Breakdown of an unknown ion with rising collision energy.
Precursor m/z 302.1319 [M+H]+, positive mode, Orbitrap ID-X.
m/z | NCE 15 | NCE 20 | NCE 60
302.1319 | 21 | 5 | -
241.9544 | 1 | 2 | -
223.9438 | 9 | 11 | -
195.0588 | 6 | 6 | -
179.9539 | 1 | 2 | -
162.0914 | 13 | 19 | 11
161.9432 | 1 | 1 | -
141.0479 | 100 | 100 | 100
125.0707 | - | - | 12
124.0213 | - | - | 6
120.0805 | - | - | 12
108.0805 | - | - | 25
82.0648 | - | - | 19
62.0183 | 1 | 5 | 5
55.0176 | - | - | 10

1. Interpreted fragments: 162.0914 C10H12NO+, 141.0479 C6H9N2S+, 120.0805 C8H10N+, 108.0805 C7H10N+
2. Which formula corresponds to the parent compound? C16H19N3OS
3. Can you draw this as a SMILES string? Cc1cccc(NC(=O)CCSc2nc(C)cc(C)n2)c1
